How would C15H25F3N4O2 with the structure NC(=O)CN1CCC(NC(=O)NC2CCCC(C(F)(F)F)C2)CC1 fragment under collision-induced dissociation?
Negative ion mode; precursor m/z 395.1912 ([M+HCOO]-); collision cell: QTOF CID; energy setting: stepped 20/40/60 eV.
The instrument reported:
strong (>30%): 349.185 [C15H24F3N4O2-] 395.190
medium (5-30%): 156.114 [C7H14N3O-] 329.177 [C15H23F2N4O2-]
Ion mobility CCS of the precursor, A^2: 206.6
